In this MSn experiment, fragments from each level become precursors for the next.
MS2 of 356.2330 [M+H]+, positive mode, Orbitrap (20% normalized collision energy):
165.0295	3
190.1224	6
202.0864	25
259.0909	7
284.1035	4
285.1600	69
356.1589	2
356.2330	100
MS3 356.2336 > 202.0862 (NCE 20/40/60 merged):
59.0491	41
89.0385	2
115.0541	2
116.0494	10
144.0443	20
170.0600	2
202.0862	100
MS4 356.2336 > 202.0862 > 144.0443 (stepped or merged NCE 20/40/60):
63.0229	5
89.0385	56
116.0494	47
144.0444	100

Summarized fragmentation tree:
C21H30N3O2+ -(C9H18N2)-> C12H12NO2+ -(C3H6O)-> C9H6NO+
Formula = C21H29N3O2
Smiles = COCCn1cc(C(=O)N2CCCC2CN2CCCC2)c2ccccc21
